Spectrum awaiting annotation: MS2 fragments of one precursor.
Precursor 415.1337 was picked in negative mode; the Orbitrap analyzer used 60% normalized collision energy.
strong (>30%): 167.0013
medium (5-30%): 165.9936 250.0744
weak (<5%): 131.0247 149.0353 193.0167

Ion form [M-H]-; neutral M computed as 415.1337 + 1.0073 = 416.1410.
Elemental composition C21H22ClFN4O2 (-1.3 ppm, RDBE 12), picked from 89 formulas within 5 ppm.
Top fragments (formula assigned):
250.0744 C12H13ClN3O-, loss of C9H8FNO
165.9936 C7H3ClN2O-, loss of C14H18FN2O
131.0247 C7H3N2O-, loss of C14H18ClFN2O
Fragment-to-structure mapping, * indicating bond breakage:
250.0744 *N1CCC(n2c(=O)[nH]c3cc(Cl)ccc32)CC1
165.9936 *n1c(=O)[nH]c2cc(Cl)ccc21
131.0247 *c1ccc2c(c1)[nH]c(=O)n2*
Name: Halopemide; Formula: C21H22ClFN4O2; SMILES: c1(C(=O)NCCN2CCC(n3c(=O)[nH]c4cc(Cl)ccc43)CC2)ccc(F)cc1
Which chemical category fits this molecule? Benzene and substituted derivatives / Benzoic acids and derivatives
